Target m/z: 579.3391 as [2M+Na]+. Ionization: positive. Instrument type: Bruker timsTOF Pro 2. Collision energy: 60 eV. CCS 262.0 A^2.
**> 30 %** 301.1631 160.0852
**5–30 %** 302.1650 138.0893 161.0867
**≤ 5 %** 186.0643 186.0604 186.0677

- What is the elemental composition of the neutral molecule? C14H22N4O2
- Major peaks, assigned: 301.1631 C14H22N4NaO2+; 186.0643 C8H9N3NaO+; 160.0852 C7H11N3Na+; 138.0893 C6H13NNaO+
- Name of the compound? 3-(5-cyclopropyl-1-methyl-1H-pyrazol-3-yl)-1-{[(1S,2R)-2-hydroxycyclopentyl]methyl}urea
- Molecular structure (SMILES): C1CC1c1cc(NC(=O)NCC2CCCC2O)nn1C
